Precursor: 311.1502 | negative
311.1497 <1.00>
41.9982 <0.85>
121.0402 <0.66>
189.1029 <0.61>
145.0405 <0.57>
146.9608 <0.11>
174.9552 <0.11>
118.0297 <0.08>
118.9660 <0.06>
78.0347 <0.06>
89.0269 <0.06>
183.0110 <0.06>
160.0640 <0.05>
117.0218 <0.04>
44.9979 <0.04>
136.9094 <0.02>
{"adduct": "[M-H]-", "formula": "C17H20N4O2", "fragments": "189.1029 C11H13N2O-; 121.0402 C6H5N2O-; 41.9982 CNO-", "diagnostic_ions": "41.9982 = cyanate", "smiles": "CCN(CC)c1ccc(C=NNC(=O)c2ccncc2)c(O)c1", "instrument": "Orbitrap ID-X, MSn scans merged into one pseudo-MS2", "collision_energy": "merged NCE 20/30/40/60"}
